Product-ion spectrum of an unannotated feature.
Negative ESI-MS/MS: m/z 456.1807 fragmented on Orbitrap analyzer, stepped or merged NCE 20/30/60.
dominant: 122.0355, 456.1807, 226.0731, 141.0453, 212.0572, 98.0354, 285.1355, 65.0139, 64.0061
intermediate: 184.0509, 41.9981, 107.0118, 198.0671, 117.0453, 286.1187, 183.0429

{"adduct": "[M-H]-", "diagnostic_ions": "41.9981 = cyanate", "formula": "C24H23N7O3", "smiles": "O=C(Cn1cnc2c(nnn2-c2ccccc2)c1=O)NCc1ccccc1CN1CCCC1=O"}
